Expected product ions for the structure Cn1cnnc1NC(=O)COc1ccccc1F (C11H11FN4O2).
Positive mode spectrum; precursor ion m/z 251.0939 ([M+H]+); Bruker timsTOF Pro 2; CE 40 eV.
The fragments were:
M/Z | 125.047 | 111.067 | 99.067 | 98.060 | 97.049 | 95.030 | 83.061 | 82.040 | 77.039 | 75.023
abundance | 66 | 100 | 21 | 56 | 40 | 19 | 2 | 9 | 14 | 3
